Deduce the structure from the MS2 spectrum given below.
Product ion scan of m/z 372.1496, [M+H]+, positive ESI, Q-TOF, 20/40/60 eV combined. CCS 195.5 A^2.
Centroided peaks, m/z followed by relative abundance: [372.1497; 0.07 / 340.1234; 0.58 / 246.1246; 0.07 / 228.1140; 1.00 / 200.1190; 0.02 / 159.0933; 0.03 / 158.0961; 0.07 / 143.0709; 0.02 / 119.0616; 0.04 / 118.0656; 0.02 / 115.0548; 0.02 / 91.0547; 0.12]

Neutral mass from [M+H]+: 372.1496 - 1.0073 = 371.1423 Da.
Mass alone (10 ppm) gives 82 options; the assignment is C18H21N5O2S, error +2.0 ppm, RDBE 11.
Major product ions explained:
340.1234 C17H18N5OS+, loss of methanol (CH4O)
228.1140 C13H14N3O+, loss of C5H8N2OS
91.0547 C7H7+, loss of C11H15N5O2S; benzyl/tropylium
Matched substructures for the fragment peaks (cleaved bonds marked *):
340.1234 *Cc1csc(NC(=O)c2nc(C)n(-c3ccccc3C(C)C)n2)n1
228.1140 *C(=O)c1nc(C)n(-c2ccccc2C(C)C)n1
The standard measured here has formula C18H21N5O2S and structure COCc1csc(NC(=O)c2nc(C)n(-c3ccccc3C(C)C)n2)n1.
